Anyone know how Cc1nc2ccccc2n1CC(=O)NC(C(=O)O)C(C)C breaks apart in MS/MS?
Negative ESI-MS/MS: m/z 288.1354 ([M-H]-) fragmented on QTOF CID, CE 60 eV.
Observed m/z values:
strong (>30%): 130.0531 131.0608 [C8H7N2-]
medium (5-30%): 116.0706 [C5H10NO2-] 117.0453 [C7H5N2-] 143.0610 [C9H7N2-]
